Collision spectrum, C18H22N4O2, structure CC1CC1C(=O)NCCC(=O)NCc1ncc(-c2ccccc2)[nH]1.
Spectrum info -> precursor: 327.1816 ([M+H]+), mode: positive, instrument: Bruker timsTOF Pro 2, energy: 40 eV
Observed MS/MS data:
83.050  0.152
103.055  0.066
112.076  0.029
145.076  0.028
154.087  0.037
157.076  1.000
228.114  0.037
Ion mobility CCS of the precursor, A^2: 180.0
